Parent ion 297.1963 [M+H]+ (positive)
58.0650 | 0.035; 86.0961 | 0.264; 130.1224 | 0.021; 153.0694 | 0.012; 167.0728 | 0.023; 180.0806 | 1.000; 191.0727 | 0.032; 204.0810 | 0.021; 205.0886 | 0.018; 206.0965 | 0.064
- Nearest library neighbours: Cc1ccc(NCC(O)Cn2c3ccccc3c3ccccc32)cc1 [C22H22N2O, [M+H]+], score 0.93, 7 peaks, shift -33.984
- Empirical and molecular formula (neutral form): C19H24N2O
- Can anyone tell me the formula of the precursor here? C19H25N2O+
- Connectivity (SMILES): CCN(CC)CC(O)Cn1c2ccccc2c2ccccc21
- MS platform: Orbitrap ID-X
- Which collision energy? NCE 60
